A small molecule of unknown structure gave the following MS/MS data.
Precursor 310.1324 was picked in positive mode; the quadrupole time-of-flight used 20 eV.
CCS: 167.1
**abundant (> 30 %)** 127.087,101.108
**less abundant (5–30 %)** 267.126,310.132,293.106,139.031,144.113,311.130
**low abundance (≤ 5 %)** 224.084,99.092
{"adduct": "[M+H]+", "formula": "C15H20ClN3O2", "smiles": "Cc1cccc(CC(=O)N2CCCN(C(N)=O)CC2)c1Cl"}
